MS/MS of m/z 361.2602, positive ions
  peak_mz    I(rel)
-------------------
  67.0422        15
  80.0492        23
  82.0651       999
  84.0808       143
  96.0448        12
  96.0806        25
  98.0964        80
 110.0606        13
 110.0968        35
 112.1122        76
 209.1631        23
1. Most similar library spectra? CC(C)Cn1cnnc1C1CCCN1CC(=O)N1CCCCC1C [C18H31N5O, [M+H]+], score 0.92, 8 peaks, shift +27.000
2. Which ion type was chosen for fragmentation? [M+H]+
3. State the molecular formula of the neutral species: C20H32N4O2
4. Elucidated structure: CC1CCCN(C(=O)CN2CCC(Oc3ccnc(CN(C)C)c3)C2)C1
5. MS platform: Bruker timsTOF Pro 2
6. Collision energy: 60 eV
7. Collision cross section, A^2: 186.6
